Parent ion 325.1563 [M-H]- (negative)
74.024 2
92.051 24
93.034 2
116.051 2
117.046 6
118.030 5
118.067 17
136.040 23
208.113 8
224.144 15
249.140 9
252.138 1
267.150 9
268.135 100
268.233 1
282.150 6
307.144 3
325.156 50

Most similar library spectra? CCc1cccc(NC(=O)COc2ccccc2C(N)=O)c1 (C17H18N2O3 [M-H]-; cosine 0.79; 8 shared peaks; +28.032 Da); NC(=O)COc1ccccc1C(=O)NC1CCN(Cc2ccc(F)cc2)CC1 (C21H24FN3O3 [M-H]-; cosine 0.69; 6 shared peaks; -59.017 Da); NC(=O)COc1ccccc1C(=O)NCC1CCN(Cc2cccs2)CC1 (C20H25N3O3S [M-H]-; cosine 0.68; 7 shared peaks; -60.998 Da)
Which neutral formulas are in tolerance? C19H22N2O3 (+1.6 ppm), C17H24F2N2S (+2.3 ppm), C9H20F2N8O3 (+2.9 ppm), C13H24F2N2O5 (-5.4 ppm), C19H25ClF2 (+7.0 ppm); 39 CHNOPSFCl formulas within 10 ppm
Formula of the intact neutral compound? C19H22N2O3
What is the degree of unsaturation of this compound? 10
Structure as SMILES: CC(CCc1ccccc1)NC(=O)COc1ccccc1C(N)=O
Which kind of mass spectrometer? Bruker timsTOF Pro 2
Which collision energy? stepped 20/40/60 eV
CCS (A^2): 180.8
